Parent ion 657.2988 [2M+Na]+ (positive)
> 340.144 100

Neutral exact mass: 317.1540
Proposed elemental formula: C17H20FN3O2
Instrument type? Bruker timsTOF Pro 2
CE: 40 eV
CCS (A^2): 252.5
